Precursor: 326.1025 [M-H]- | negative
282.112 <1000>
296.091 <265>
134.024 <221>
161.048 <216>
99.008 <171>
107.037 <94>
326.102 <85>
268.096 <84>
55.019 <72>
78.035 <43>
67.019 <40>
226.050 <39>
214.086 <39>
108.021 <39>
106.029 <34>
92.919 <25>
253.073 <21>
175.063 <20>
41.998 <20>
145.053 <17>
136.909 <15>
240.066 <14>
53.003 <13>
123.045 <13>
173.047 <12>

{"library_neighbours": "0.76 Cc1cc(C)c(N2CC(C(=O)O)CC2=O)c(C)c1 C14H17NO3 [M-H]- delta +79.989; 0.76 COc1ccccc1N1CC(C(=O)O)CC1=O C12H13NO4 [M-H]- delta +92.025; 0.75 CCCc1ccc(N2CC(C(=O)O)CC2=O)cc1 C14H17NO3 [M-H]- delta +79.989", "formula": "C18H17NO5", "precursor_ion": "C18H16NO5-", "fragments": "296.091 C17H14NO4-, 282.112 C17H16NO3-, 134.024 C7H4NO2-", "class": "Diphenylethers", "smiles": "COc1ccccc1Oc1ccc(N2CC(C(=O)O)CC2=O)cc1", "instrument": "Orbitrap ID-X, MSn scans merged into one pseudo-MS2", "collision_energy": "merged NCE 20/30/40/60"}
